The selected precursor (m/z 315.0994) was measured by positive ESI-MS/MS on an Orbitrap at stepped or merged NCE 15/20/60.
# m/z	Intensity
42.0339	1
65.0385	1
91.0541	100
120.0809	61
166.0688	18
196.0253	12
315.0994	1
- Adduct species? [M+H]+
- Which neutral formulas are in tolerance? C14H19FN2OS2 (-0.5 ppm), C19H13F3O (+0.9 ppm), C16H23ClS2 (-2.7 ppm), C17H18N2S2 (+3.1 ppm), C15H20FO2PS (+5.0 ppm); 34 CHNOPSFCl formulas within 5 ppm
- Provide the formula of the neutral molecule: C17H18N2S2
- Assign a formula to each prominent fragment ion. 196.0253 C9H10NS2+; 166.0688 C9H12NS+; 120.0809 C8H10N+; 91.0541 C7H7+
- Ontology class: Benzene and substituted derivatives / Benzylamines
- Structure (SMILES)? S=C1SCN(Cc2ccccc2)CN1Cc1ccccc1
- Which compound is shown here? Sulbentine
